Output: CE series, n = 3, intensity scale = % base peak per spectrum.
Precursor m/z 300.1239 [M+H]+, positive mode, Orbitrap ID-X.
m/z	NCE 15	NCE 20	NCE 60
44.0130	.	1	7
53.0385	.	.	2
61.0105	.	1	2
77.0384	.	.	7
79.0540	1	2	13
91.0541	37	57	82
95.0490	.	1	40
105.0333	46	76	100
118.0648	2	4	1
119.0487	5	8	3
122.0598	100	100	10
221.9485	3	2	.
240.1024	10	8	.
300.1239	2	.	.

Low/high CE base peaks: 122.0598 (C7H8NO+) / 105.0333 (C7H5O+).
1. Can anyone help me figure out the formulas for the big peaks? 240.1024 C15H14NO2+, 122.0598 C7H8NO+, 105.0333 C7H5O+, 91.0541 C7H7+, 79.0540 C6H7+
2. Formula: C17H17NO4
3. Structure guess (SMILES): COC(=O)C(O)C(NC(=O)c1ccccc1)c1ccccc1
